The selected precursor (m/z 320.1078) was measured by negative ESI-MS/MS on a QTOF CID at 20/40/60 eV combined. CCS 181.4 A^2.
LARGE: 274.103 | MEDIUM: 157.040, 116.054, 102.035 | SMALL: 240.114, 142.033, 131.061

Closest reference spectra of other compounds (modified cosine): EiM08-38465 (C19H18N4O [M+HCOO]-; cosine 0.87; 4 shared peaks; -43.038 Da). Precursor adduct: [M+HCOO]-. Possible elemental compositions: C14H17N3OS (+1.3 ppm), C11H18FN3O2S (-2.8 ppm), C11H15F6N (-4.6 ppm), C7H14FN9S (+6.9 ppm), C16H15F2NO (-9.4 ppm); 25 CHNOPSFCl formulas within 10 ppm. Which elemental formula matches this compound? C14H17N3OS. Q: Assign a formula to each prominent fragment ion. 274.103 C14H16N3OS-, 157.040 C9H5N2O-, 131.061 C8H7N2-, 116.054 C5H10NS-, 102.035 C7H4N-. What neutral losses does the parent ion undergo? CH2O2 (formic acid from the adduct) to 274.103. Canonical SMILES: N#Cc1cccc(CNC(=O)NC2CCCSC2)c1.
